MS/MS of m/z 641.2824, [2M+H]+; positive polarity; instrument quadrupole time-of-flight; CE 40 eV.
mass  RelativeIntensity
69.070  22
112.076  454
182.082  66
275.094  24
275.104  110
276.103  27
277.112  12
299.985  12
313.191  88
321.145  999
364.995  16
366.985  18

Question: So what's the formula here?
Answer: C16H20N2O5
Question: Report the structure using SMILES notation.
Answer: CCOC(=O)c1cc(NC(=O)C2CCCCC(=O)N2)ccc1O
